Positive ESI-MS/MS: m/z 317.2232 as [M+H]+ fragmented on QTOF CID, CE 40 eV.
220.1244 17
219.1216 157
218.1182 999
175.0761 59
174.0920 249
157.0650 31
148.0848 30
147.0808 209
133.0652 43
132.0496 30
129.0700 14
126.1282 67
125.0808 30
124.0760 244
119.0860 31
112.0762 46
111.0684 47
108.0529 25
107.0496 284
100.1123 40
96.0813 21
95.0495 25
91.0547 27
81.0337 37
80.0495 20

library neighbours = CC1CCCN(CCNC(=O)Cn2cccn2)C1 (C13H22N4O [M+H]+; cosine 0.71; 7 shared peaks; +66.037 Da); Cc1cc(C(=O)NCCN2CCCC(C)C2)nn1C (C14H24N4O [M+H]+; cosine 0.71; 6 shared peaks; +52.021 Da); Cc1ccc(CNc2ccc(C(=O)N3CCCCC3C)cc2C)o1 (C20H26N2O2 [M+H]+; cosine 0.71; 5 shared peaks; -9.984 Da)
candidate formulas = C12H28N8S (+0.5 ppm), C19H28N2O2 (+2.7 ppm), C14H28F4N2O (+6.8 ppm); 12 CHNOPSFCl formulas within 10 ppm
formula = C19H28N2O2
precursor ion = C19H29N2O2+
diagnostic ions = 107.0496 = hydroxybenzyl
groups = amide, phenol, tertiary amine, benzene ring, piperidine
smiles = CC1CCCN(CCNC(=O)C2(Cc3ccc(O)cc3)CC2)C1
